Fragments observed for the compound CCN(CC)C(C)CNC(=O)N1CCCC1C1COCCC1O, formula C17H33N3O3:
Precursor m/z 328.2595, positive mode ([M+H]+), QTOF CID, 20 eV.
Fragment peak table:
strong (>30%): 157.134 255.171 328.260
medium (5-30%): 172.134
CCS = 181.2
